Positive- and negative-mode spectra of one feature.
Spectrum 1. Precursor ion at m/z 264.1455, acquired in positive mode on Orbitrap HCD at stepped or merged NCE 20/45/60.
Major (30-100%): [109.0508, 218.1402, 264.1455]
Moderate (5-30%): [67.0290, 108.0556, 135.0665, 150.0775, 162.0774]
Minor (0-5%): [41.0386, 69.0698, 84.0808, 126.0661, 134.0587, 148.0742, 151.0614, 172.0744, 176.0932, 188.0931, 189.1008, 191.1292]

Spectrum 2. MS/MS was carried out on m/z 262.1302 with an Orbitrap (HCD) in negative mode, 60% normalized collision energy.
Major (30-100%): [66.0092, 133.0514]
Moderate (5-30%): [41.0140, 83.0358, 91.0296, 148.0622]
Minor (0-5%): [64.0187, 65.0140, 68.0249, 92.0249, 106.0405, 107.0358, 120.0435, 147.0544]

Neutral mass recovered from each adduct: 263.1382 from 264.1455 as [M+H]+, 263.1375 from 262.1302 as [M-H]-.
Formula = C12H17N5O2
Fragments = from the [M-H]- precursor, 148.0622 C6H6N5-, 133.0514 C6H5N4-
Smiles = CCCCC(Nc1cc(C)nc2ncnn12)C(=O)O
